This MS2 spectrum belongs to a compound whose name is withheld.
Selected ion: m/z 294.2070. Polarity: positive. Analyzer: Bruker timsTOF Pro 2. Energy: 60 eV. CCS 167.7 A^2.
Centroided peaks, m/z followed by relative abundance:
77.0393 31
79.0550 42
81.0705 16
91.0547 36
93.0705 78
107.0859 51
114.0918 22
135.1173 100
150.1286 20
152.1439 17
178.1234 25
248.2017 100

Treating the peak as [M+H]+ leaves a neutral of 294.2070 - 1.0073 = 293.1997 Da.
9 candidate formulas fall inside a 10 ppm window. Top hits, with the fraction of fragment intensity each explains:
C17H27NO3 +2.1 ppm, 86%
C11H28N5O2P +5.7 ppm, 27%
C15H24FN5 -6.3 ppm, 59%
C10H24FN7O2 +7.4 ppm, 15%
Evidence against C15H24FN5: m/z 178.1234 is matched only by C11H16NO+ from C17H27NO3.
Given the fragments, C17H27NO3 is the most plausible formula (+2.1 ppm; RDBE 5).
Fragment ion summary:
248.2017 C16H26NO+, loss of formic acid (or H2O + CO) (CH2O2)
178.1234 C11H16NO+, loss of C6H12O2
150.1286 C10H16N+, loss of C7H12O3
135.1173 C10H15+, loss of C7H13NO3
114.0918 C6H12NO+, loss of C11H16O2
107.0859 C8H11+, loss of C9H17NO3
93.0705 C7H9+, loss of C10H19NO3
79.0550 C6H7+, loss of C11H21NO3
77.0393 C6H5+, loss of C11H23NO3
Likely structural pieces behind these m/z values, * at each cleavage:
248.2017 *CC(C)(C)CC(=O)N1CC2CC3CC(C2)CC1C3
178.1234 *C(=O)N1CC2CC3CC(C2)CC1C3
150.1286 *N1CC2CC3CC(C2)CC1C3
135.1173 *CC1CC2CC(*)CC(C1)C2
Formula C17H27NO3 - structure CC(C)(CC(=O)O)CC(=O)N1CC2CC3CC(C2)CC1C3.
